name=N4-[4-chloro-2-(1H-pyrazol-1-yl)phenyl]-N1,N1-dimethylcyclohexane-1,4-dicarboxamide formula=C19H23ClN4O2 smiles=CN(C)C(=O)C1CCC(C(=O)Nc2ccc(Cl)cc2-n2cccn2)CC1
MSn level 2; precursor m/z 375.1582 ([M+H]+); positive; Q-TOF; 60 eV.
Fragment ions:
picco 220.0282: 3 (C10H7ClN3O+) | picco 204.0324: 2 (C10H7ClN3+) | picco 192.0330: 100 (C9H7ClN3+) | picco 165.0226: 6 | picco 159.0798: 2 | picco 157.0641: 6 | picco 154.1238: 35 (C9H16NO+) | picco 138.0112: 4 (C7H5ClN+) | picco 126.1289: 5 (C8H16N+) | picco 109.0657: 6 (C7H9O+) | picco 100.0762: 6 (C5H10NO+) | picco 81.0712: 14 (C6H9+) | picco 79.0551: 5 (C6H7+) | picco 72.0458: 71 (C3H6NO+)
CCS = 195.6
